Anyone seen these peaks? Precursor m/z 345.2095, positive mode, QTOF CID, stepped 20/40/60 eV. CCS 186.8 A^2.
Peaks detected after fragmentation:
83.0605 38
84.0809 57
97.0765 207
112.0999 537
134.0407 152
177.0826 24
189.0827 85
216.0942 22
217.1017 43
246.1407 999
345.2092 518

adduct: [M+H]+
formula: C19H25FN4O
smiles: C1CCCN1C(=O)C(C)N1CCN(Cc2cc(F)ccc2C#N)CC1
